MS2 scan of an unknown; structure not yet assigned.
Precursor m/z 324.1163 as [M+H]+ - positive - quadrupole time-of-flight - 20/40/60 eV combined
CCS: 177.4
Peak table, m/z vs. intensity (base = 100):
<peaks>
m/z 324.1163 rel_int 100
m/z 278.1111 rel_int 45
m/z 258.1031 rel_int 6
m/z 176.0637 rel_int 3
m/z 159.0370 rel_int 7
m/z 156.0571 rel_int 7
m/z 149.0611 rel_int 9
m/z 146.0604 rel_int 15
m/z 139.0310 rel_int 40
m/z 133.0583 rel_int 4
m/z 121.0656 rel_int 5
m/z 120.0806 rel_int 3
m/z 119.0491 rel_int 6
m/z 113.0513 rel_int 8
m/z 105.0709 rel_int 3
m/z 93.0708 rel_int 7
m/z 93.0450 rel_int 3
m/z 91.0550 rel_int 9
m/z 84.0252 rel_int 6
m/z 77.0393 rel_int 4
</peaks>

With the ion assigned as [M+H]+, the free molecule has mass 324.1163 - 1.0073 = 323.1090.
Formula: C15H15F2N3O3, +2.7 ppm, RDBE 9 (one of 55 candidates at 10 ppm).
Main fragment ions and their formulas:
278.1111 C14H14F2N3O+, loss of formic acid (or H2O + CO) (CH2O2)
258.1031 C14H13FN3O+, loss of CH3FO2
159.0370 C6H5F2N2O+, loss of C9H11NO2
156.0571 C6H7FN3O+, loss of C9H9FO2
146.0604 C9H8NO+, loss of C6H8F2N2O2
119.0491 C8H7O+, loss of C7H9F2N3O2
113.0513 C5H6FN2+, loss of C10H10FNO3
Our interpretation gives 2-{[1-(2,2-difluoroethyl)-1H-pyrazol-5-yl]formamido}-2-(3-methylphenyl)acetic acid (C15H15F2N3O3): n1(CC(F)F)nccc1C(=O)NC(C(=O)O)c1cccc(C)c1
